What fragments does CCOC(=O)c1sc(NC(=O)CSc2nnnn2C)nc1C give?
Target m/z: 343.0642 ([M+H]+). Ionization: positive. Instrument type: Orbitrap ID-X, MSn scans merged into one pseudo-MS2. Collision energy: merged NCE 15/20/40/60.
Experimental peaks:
**30-100%** 157.0179, 159.0221, 175.9833, 204.0147, 231.0258, 259.0206, 343.0637
**5-30%** 44.9793, 45.9872, 57.0446, 70.9949, 73.0105, 88.0214, 101.0167, 115.0323, 131.9935, 184.9836, 187.0170, 215.0484, 217.0102
